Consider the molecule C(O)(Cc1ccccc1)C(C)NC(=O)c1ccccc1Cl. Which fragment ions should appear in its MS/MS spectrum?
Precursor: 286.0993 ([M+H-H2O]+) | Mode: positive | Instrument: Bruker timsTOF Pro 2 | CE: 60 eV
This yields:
TALL (above 30% of base peak): [91.0546 110.9997 138.9951]
MEDIUM (5-30%): [74.0150 75.0229 115.0544 116.0623 129.0704 131.0860 139.0063]
SHORT (below 5%): [127.0539 128.0610]
Collision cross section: 163.3
